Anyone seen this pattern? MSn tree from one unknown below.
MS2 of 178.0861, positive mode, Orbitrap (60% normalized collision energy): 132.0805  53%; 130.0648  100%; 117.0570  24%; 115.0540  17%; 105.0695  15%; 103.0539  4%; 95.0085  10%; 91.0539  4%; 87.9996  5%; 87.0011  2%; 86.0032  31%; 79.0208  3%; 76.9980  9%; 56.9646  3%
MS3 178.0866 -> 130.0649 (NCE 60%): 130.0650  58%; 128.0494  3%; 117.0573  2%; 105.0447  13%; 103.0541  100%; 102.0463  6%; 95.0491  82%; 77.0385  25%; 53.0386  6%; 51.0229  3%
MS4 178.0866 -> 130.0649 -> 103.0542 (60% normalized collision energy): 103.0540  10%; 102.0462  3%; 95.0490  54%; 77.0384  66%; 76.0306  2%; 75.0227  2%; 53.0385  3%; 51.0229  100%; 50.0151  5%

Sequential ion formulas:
C10H12NO2+ -(CH4O2)-> C9H8N+ -(CHN)-> C8H7+
1. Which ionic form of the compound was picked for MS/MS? [M+H]+
2. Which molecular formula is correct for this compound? C10H11NO2
3. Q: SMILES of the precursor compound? C(=O)(O)C1Cc2ccccc2CN1
